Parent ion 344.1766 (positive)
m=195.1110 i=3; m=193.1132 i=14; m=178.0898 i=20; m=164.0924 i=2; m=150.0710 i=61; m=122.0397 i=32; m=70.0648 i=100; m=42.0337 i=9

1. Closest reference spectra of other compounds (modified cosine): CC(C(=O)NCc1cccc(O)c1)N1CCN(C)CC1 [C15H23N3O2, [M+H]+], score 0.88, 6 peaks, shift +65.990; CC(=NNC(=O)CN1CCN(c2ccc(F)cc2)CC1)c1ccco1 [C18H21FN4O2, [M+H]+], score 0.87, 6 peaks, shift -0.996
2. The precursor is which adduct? [M+H]+
3. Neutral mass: 343.1696
4. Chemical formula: C19H22FN3O2
5. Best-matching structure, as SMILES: c1(O)ccc(C)cc1NC(=O)CN1CCN(c2ccc(F)cc2)CC1
6. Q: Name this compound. 2-[4-(4-fluorophenyl)-1-piperazinyl]-N-(2-hydroxy-5-methylphenyl)acetamide
7. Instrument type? Orbitrap ID-X
8. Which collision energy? 60% (normalized)
